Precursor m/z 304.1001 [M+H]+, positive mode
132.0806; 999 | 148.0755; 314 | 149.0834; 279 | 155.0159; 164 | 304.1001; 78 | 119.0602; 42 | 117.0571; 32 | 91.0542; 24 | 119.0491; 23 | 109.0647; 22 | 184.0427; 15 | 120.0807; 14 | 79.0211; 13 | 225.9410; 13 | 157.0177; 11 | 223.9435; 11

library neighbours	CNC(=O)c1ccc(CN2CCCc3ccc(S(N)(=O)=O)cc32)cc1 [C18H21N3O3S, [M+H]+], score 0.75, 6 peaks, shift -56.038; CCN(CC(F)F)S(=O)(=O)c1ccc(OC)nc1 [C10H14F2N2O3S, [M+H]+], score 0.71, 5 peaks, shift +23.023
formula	C16H17NO3S
smiles	Cc1ccc(S(=O)(=O)N(C)CC(=O)c2ccccc2)cc1
instrument	Orbitrap ID-X
collision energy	NCE 20
